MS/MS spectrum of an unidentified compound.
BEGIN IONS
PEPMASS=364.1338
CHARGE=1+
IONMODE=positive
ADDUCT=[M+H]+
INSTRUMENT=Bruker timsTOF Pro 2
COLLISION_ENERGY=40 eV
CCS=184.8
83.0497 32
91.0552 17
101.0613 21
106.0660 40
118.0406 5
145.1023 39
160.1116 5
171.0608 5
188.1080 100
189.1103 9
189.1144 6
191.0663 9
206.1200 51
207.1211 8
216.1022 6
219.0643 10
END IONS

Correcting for [M+H]+, the parent compound comes out at 364.1338 - 1.0073 = 363.1265 Da.
Accurate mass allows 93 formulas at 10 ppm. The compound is C19H19F2NO4 (-4.7 ppm, 10 rings plus double bonds).
Explaining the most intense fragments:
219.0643 C12H11O4+, loss of C7H9F2N
216.1022 C13H14NO2+, loss of C6H6F2O2
191.0663 C12H9F2+, loss of C7H11NO4
160.1116 C11H14N+, loss of C8H6F2O4
118.0406 C8H6O+, loss of C11H14F2NO3
101.0613 C5H9O2+, loss of C14H11F2NO2
83.0497 C5H7O+, loss of C14H13F2NO3
Bond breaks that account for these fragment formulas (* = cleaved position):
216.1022 *C(=O)CC(C)CNC(=O)C(*)c1ccccc1
118.0406 *C(=O)C(*)c1ccccc1
101.0613 *CC(C)CC(=O)O
83.0497 *CC(C)CC(*)=O
Correct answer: CC(CNC(=O)C(Oc1ccc(F)c(F)c1)c1ccccc1)CC(=O)O with formula C19H19F2NO4
